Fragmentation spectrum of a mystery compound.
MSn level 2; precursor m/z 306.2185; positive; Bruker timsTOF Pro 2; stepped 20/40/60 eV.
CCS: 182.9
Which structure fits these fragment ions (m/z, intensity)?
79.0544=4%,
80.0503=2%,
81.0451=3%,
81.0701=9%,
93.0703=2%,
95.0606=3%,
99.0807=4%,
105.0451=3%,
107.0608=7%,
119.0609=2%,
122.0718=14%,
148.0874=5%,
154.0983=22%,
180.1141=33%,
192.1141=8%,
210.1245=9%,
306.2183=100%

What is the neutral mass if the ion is [M+H]+? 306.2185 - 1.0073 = 305.2112 Da.
10 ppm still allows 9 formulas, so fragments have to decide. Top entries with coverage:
C10H27N9S +0.7 ppm, 24%
C17H27N3O2 +2.9 ppm, 100%
C12H28ClN7 +5.7 ppm, 45%
C10H24FN9O +8.0 ppm, 37%
C12H25F2N7 -8.9 ppm, 17%
With C17H27N3O2, the peak at m/z 154.0983 becomes C7H12N3O+; with C12H28ClN7 it stays unassigned.
Best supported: C17H27N3O2, mass error +2.9 ppm, RDBE 6.
Consistent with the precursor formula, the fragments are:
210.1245 C10H16N3O2+, loss of C7H12
192.1141 C10H14N3O+, loss of C7H14O
180.1141 C9H14N3O+, loss of C8H14O
154.0983 C7H12N3O+, loss of C10H16O
148.0874 C8H10N3+, loss of C9H18O2
122.0718 C6H8N3+, loss of C11H20O2
107.0608 C6H7N2+, loss of C11H21NO2
99.0807 C6H11O+, loss of C11H17N3O
81.0701 C6H9+, loss of C11H19N3O2
Taken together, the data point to 2-(methoxymethyl)-6-methyl-N-{1-oxaspiro[5.5]undecan-4-yl}pyrimidin-4-amine (C17H27N3O2; COCc1nc(C)cc(NC2CCOC3(CCCCC3)C2)n1).
